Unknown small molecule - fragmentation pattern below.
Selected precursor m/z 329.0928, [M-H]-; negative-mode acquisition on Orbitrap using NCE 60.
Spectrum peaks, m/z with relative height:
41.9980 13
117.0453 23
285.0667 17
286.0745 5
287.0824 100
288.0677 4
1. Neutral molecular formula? C20H14N2O3
2. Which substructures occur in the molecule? amide; imide; benzene ring
3. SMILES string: CC(=O)Nc1ccc2c(c1)C(=O)N(c1ccc3ccccc3c1)C2=O
